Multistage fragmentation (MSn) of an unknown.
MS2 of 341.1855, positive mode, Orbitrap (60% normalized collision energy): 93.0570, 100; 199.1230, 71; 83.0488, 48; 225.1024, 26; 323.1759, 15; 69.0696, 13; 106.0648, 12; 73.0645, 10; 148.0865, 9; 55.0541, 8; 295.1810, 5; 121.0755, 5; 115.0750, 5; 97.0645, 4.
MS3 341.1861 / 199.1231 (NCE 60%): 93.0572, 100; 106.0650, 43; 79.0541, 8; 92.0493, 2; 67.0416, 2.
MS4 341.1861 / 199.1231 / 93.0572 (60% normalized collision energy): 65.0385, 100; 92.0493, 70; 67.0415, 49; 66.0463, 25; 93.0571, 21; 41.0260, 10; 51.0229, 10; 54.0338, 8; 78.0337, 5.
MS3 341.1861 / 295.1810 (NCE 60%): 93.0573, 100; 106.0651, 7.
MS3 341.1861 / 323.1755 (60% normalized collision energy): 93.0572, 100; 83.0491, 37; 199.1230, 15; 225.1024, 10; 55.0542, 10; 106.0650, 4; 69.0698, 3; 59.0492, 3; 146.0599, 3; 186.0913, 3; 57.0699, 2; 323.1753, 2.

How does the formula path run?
C20H25N2O3+, minus C7H10O3 gives C13H15N2+, minus C7H8N gives C6H7N+
C20H25N2O3+, minus CH2O2 gives C19H23N2O+
C20H25N2O3+, minus H2O gives C20H23N2O2+
adduct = [M+H]+
formula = C20H24N2O3
smiles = CC(C)(CC(=O)O)CC(=O)Nc1cccc(CCc2ccncc2)c1
